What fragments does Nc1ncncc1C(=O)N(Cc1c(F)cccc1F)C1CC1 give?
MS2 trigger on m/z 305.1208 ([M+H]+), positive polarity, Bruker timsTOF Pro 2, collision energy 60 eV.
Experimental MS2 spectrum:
127.0359 100
95.0482 16
95.0245 9
101.0201 8
136.0511 7
163.0620 6
107.0294 5
122.0355 5
94.0402 5
68.0132 4
122.0716 4
150.0666 3
Ion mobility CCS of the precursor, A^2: 165.7
